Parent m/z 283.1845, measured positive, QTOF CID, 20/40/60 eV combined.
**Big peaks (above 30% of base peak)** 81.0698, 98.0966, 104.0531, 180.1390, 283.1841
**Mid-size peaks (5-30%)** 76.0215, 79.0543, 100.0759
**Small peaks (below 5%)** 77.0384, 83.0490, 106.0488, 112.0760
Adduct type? [M+H]+
Formula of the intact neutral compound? C15H26N2OS
Report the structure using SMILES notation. C=CCCC(=O)NCC1(N2CCSCC2)CCCC1
Compound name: N-{[1-(thiomorpholin-4-yl)cyclopentyl]methyl}pent-4-enamide
